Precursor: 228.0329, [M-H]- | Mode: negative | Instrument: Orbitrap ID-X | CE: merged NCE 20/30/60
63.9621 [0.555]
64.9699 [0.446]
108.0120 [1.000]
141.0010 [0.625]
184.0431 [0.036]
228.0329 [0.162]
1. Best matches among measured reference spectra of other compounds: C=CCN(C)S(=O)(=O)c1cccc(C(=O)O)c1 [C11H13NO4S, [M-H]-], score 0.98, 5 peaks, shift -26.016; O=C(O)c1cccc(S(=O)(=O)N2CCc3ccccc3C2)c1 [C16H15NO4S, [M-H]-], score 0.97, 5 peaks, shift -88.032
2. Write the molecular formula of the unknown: C9H11NO4S
3. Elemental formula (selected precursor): C9H10NO4S-
4. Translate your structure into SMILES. CN(C)S(=O)(=O)c1cccc(C(=O)O)c1
